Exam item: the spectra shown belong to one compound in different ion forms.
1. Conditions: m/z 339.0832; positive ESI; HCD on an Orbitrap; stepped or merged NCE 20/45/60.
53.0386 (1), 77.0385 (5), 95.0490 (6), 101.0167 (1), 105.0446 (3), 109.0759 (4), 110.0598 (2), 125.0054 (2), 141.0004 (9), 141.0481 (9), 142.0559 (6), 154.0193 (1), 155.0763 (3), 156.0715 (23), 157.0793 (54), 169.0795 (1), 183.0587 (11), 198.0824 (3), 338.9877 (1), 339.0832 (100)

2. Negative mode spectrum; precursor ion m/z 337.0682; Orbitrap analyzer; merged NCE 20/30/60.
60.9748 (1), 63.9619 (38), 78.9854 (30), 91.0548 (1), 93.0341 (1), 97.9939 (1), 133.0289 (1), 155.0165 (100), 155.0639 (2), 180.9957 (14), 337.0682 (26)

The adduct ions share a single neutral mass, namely 338.0759 from 339.0832 as [M+H]+, 338.0755 from 337.0682 as [M-H]-.
- Formula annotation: C15H18N2O3S2
- Can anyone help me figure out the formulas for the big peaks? from the [M+H]+ precursor, 183.0587 C8H11N2OS+; 157.0793 C7H13N2S+; 156.0715 C7H12N2S+; 141.0481 C6H9N2S+; 141.0004 C6H5O2S+
- Report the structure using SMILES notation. s1cc(C(C)(C)C)nc1NC(=O)CS(=O)(=O)c1ccccc1
